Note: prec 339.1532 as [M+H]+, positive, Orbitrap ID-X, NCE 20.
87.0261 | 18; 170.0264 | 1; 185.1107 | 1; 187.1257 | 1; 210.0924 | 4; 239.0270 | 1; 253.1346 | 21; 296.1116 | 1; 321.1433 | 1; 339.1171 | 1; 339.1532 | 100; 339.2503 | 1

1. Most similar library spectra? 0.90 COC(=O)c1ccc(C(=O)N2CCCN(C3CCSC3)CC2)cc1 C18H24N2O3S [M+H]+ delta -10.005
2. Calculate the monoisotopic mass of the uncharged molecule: 338.1464
3. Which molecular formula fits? C17H23FN2O2S
4. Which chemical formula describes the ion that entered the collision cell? C17H24FN2O2S+
5. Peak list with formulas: 253.1346 C13H18FN2O2+; 210.0924 C11H13FNO2+; 87.0261 C4H7S+
6. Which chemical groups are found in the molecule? amide, tertiary amine, thioether, benzene ring, aryl fluoride
7. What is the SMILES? O=C(COc1ccccc1F)N1CCCN(C2CCSC2)CC1
